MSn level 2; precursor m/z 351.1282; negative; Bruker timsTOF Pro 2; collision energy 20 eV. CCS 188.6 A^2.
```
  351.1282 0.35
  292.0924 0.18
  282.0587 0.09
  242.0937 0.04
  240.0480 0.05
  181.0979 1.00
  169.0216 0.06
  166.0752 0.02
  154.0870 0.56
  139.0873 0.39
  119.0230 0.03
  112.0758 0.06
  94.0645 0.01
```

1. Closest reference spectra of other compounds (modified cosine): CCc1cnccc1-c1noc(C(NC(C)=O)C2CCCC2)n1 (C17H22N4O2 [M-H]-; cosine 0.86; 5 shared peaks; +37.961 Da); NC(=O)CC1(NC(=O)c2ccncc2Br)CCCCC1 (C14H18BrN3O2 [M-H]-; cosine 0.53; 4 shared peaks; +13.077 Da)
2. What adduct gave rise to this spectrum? [M-H]-
3. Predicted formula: C16H18F2N4O3
4. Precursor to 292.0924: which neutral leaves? C2H5NO
5. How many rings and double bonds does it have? 9
6. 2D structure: n1ccc(-c2noc(C(NC(C)=O)C3CCCC3)n2)cc1OC(F)F
